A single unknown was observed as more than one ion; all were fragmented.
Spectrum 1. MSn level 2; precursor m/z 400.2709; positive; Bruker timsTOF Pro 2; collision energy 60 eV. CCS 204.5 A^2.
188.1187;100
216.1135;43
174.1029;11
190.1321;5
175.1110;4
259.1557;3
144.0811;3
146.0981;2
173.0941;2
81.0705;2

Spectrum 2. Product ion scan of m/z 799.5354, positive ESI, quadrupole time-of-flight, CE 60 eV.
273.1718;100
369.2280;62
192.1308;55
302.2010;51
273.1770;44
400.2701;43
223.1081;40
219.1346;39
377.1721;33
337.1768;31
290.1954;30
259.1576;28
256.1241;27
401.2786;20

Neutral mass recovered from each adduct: 399.2636 from 400.2709 as [M+H]+; 399.2641 from 799.5354 as [2M+H]+.
1. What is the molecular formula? C22H33N5O2
2. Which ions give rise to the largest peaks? from the [M+H]+ precursor, 259.1557 C14H19N4O+, 216.1135 C12H14N3O+, 190.1321 C11H16N3+, 188.1187 C11H14N3+, 174.1029 C10H12N3+
3. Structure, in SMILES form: O1CCC2(CC1)CCN(C(=O)Cc1c(C)nc3c(c(C)nn3C)c1C)CCN2C
